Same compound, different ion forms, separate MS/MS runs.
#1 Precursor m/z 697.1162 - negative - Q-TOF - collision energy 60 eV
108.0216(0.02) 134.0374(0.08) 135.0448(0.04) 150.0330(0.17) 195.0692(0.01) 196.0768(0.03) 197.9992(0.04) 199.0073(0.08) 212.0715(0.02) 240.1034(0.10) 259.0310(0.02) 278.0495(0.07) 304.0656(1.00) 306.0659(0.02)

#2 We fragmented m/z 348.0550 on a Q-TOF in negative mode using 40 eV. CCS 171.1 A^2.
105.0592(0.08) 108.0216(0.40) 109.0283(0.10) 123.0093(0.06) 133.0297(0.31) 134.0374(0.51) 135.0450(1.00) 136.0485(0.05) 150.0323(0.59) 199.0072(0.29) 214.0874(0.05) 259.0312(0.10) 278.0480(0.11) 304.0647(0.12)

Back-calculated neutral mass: 349.0617 from 697.1162 as [2M-H]-; 349.0623 from 348.0550 as [M-H]-.
Q: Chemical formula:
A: C16H15NO6S
Q: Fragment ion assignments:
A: from the [2M-H]- precursor, 304.0656 C15H14NO4S-, 278.0495 C13H12NO4S-, 199.0073 C8H7O4S-, 197.9992 C8H6O4S-, 134.0374 C8H6O2-
Q: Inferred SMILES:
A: O=C(O)Cc1cccc(NS(=O)(=O)c2cccc3c2OCCO3)c1
